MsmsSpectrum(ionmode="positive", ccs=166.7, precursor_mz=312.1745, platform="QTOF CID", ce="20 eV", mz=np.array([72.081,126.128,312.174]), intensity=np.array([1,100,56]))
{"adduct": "[M+H]+", "candidate_formulas": "C15H25N3O2S (+1.5 ppm), C13H27FNO4P (+3.4 ppm), C17H23F2NO2 (-7.9 ppm), C12H27Cl2N5 (+9.2 ppm); 24 CHNOPSFCl formulas within 10 ppm", "formula": "C15H25N3O2S", "precursor_ion": "C15H26N3O2S+", "smiles": "CCN1CCCCC1CNc1ccccc1S(=O)(=O)NC"}
